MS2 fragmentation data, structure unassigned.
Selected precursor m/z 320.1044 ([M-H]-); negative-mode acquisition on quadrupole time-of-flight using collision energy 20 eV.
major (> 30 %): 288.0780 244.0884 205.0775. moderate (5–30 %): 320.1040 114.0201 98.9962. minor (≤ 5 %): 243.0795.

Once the [M-H]- adduct is accounted for, M = 320.1044 + 1.0073 = 321.1117 Da.
Got 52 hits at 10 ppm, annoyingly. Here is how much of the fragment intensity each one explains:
C18H15N3O3 +1.0 ppm, 100%
C10H16F5N3O3 +1.5 ppm, 100%
C10H19N5O5S +3.1 ppm, 100%
C16H20NO4P -4.1 ppm, 100%
Coverage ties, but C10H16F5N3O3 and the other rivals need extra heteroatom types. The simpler C18H15N3O3 is right (+1.0 ppm; RDBE 13).
Subformula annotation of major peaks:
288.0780 C17H10N3O2-, loss of methanol (CH4O)
244.0884 C16H10N3-, loss of C2H4O3
205.0775 C14H9N2-, loss of C4H5NO3
114.0201 C4H4NO3-, loss of C14H10N2
98.9962 C3HNO3-, loss of C15H13N2
Fragment-to-structure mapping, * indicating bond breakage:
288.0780 *C(=O)CNC(=O)c1cc(-c2ccncc2)nc2ccccc12
205.0775 *c1cc(-c2ccncc2)nc2ccccc12
114.0201 *C(=O)NCC(=O)OC
98.9962 *OC(=O)CNC(*)=O
Structure: COC(=O)CNC(=O)c1cc(-c2ccncc2)nc2ccccc12 (C18H15N3O3).
